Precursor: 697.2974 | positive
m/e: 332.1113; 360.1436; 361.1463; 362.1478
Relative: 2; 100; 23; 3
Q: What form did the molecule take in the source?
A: [2M+Na]+
Q: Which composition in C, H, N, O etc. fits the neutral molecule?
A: C18H19N5O2
Q: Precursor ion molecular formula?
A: C36H38N10NaO4+
Q: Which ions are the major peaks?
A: 360.1436 C18H19N5NaO2+
Q: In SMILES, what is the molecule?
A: CCOc1nc(C)ccc1C(=O)NCc1cccnc1-n1cccn1
Q: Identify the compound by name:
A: 2-ethoxy-6-methyl-N-{[2-(1H-pyrazol-1-yl)pyridin-3-yl]methyl}pyridine-3-carboxamide
Q: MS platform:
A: Bruker timsTOF Pro 2
Q: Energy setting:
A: stepped 20/40/60 eV
Q: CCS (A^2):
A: 263.5
